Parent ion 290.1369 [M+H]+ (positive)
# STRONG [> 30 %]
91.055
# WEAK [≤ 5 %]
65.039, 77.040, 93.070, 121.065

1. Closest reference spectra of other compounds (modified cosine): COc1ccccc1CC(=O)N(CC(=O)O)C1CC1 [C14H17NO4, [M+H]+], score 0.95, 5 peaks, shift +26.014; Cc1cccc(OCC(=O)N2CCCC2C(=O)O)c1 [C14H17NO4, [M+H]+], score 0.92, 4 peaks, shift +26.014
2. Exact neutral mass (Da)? 289.1290
3. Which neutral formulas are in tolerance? C7H18F3N7S (-0.1 ppm), C14H18F3NO2 (+2.3 ppm), C11H19N3O6 (+7.7 ppm); 22 CHNOPSFCl formulas within 10 ppm
4. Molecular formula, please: C14H18F3NO2
5. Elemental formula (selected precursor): C14H19F3NO2+
6. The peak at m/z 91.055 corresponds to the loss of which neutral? C7H12F3NO2
7. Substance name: 1-[(2-methoxyphenyl)methyl]-4-(trifluoromethyl)piperidin-4-ol
8. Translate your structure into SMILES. COc1ccccc1CN1CCC(O)(C(F)(F)F)CC1
9. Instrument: Bruker timsTOF Pro 2
10. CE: 60 eV
11. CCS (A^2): 158.3
